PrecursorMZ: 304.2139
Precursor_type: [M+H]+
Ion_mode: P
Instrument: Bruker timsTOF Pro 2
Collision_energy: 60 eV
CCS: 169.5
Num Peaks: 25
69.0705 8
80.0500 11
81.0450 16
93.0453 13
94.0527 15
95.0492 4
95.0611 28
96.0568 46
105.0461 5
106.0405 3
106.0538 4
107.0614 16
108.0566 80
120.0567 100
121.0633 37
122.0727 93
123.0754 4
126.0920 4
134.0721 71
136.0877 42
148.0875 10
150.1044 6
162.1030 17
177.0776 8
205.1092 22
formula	C16H25N5O
smiles	CN(C(=O)N1CCCN(c2cccnn2)CC1)C1CCCC1
